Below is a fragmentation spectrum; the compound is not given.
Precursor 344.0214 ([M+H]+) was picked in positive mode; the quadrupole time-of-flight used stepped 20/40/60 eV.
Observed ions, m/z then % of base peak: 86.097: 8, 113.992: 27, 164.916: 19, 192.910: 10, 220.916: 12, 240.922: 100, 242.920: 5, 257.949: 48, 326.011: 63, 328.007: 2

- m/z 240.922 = C5HBrF3N2O+
- Which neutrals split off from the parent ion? H2O (water) to 326.011
- Give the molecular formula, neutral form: C10H13BrF3N3O2
- Moieties: amide, alcohol, pyrazole, trifluoromethyl, aryl bromide
- Structure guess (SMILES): C(=O)(NC(C)C(O)CC)c1n[nH]c(C(F)(F)F)c1Br
